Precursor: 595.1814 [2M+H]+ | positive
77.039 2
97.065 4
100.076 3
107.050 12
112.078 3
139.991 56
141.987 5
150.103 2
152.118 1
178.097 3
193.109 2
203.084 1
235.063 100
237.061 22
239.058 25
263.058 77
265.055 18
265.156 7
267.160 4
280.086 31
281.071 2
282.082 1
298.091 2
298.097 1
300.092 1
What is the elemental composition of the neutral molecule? C13H16ClN3O3. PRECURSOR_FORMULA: C26H33Cl2N6O6+. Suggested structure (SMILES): C1(O)(CC(N)=O)CCCN(C(=O)c2ccncc2Cl)C1. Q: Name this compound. 2-[1-(3-chloropyridine-4-carbonyl)-3-hydroxypiperidin-3-yl]acetamide. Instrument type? Bruker timsTOF Pro 2. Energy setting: 60 eV. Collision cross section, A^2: 232.8.
